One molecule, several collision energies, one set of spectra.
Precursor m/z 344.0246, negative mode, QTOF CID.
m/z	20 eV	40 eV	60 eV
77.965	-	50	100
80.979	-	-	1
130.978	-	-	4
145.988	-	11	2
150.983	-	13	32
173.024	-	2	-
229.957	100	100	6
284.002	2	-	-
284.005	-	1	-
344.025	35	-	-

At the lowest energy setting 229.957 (C5H3F3NO2S2-) is the base peak; at the highest, 77.965 (NO2S-) is.
{"adduct": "[M-H]-", "formula": "C11H14F3NO4S2", "smiles": "CC(C)C(CC(=O)O)NS(=O)(=O)c1ccc(C(F)(F)F)s1"}
